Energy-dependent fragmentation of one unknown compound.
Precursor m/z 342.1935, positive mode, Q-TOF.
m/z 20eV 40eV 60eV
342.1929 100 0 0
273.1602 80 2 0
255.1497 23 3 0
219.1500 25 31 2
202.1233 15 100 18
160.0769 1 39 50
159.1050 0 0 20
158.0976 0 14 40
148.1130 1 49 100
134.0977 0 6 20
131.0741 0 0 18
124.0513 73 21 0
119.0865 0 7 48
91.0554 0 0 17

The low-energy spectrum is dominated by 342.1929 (C18H24N5O2+), the high-energy spectrum by 148.1130 (C10H14N+).
Adduct	[M+H]+
Fragments	273.1602 C16H21N2O2+; 255.1497 C16H19N2O+; 219.1500 C13H19N2O+; 202.1233 C13H16NO+; 160.0769 C10H10NO+; 159.1050 C11H13N+; 158.0976 C11H12N+; 148.1130 C10H14N+
Formula	C18H23N5O2
Smiles	Cc1cc(C)c(N2CCC(NC(=O)CCn3cncn3)C2=O)c(C)c1
Name	N-[2-oxo-1-(2,4,6-trimethylphenyl)pyrrolidin-3-yl]-3-(1H-1,2,4-triazol-1-yl)propanamide
